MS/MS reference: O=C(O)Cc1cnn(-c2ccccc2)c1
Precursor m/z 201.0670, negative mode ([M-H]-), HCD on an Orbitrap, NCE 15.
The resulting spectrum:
201.0661, 0.22
157.0764, 1.00
130.0656, 0.66
128.0500, 0.23
